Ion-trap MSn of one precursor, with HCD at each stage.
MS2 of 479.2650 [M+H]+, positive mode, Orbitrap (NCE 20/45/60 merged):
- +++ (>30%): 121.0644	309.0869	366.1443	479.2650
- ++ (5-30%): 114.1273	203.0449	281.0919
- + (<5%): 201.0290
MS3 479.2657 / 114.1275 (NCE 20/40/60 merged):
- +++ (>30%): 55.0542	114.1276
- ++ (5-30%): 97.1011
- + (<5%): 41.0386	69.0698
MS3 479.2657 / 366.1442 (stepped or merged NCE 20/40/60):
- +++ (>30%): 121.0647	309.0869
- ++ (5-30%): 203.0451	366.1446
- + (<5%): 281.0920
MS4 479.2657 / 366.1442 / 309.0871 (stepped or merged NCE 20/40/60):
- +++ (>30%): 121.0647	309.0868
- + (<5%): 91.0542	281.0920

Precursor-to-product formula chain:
C27H35N4O4+, minus C20H19N3O4 gives C7H16N+
C27H35N4O4+, minus C7H15N gives C20H20N3O4+, minus C3H7N gives C17H13N2O4+
FORMULA: C27H34N4O4
SMILES: CCC1CCCCN1CCCNC(=O)c1ccc2c(=O)n(Cc3ccc(OC)cc3)c(=O)[nH]c2c1
